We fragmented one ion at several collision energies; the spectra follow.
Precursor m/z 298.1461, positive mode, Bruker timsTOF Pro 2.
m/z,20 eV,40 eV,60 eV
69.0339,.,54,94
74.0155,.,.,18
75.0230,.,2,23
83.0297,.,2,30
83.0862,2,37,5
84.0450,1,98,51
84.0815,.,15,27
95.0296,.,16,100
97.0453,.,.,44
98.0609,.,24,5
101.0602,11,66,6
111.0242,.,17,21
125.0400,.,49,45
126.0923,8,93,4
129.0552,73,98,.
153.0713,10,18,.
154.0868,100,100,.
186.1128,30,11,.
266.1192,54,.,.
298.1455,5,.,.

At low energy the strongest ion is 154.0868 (C8H12NO2+), but at high energy 95.0296 (C6H4F+) outgrows it.
Q: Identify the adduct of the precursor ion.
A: [M+H]+
Q: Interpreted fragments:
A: 266.1192 C14H17FNO3+; 186.1128 C9H16NO3+; 154.0868 C8H12NO2+; 153.0713 C9H10FO+; 129.0552 C6H9O3+; 126.0923 C7H12NO+; 125.0400 C7H6FO+; 111.0242 C6H4FO+
Q: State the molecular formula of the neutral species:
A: C15H20FNO4
Q: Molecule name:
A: methyl 3-{[2-(4-fluorophenoxy)propyl]carbamoyl}-2-methylpropanoate
Q: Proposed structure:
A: COC(=O)C(C)CC(=O)NCC(C)Oc1ccc(F)cc1
